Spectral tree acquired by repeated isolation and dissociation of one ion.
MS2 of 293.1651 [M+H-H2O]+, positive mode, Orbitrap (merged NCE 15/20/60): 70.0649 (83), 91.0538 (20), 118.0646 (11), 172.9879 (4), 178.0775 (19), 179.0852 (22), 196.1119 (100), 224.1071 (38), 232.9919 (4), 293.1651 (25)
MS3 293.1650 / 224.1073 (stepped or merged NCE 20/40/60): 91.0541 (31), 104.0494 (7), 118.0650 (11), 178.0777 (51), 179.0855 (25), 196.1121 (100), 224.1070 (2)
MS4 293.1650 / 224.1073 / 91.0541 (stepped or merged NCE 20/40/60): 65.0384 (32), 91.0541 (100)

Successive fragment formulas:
C19H21N2O+, minus C4H7N gives C15H14NO+, minus C8H7NO gives C7H7+
Which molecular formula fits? C19H22N2O2. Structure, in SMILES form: O=C(NC(c1ccccc1)C(O)c1ccccc1)C1CCCN1.
